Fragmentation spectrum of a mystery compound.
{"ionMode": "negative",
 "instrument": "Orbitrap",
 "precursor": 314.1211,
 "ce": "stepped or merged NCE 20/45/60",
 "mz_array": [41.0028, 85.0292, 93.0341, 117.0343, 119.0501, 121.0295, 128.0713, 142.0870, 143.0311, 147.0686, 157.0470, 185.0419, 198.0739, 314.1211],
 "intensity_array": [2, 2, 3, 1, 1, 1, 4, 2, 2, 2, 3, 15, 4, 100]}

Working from [M-H]-: M = 314.1211 + 1.0073 = 315.1284 Da.
Considering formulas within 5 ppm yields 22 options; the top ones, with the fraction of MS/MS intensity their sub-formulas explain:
C15H19F2NO4 +0.5 ppm, 100%
C8H19F2N7O2S -1.7 ppm, 82%
C10H17N7O5 -2.3 ppm, 94%
Fragment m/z 143.0311 (C7H5F2O-) is derivable from C15H19F2NO4 only; C10H17N7O5 lacks the atoms for it.
Consensus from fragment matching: C15H19F2NO4 (+0.5 ppm error, RDBE 6).
Assigned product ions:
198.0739 C10H10F2NO-, loss of C5H8O3
185.0419 C9H7F2O2-, loss of C6H11NO2
128.0713 C6H10NO2-, loss of C9H8F2O2
The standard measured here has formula C15H19F2NO4 and structure O=C(O)CCCN1CCOC(c2ccc(OC(F)F)cc2)C1.
